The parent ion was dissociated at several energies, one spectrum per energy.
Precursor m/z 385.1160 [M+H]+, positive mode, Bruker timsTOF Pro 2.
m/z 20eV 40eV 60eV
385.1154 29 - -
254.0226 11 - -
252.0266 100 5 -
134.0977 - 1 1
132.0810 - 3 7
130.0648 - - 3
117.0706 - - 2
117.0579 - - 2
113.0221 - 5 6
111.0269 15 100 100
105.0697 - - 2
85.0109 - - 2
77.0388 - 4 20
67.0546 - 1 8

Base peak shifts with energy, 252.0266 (C10H10N3OS2+) first, then 111.0269 (C6H7S+) at the top of the ramp.
{"fragments": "252.0266 C10H10N3OS2+; 111.0269 C6H7S+; 77.0388 C6H5+", "formula": "C19H20N4OS2", "smiles": "O=C(CSc1nncn1CCc1cccs1)N1CCc2ccccc2C1"}
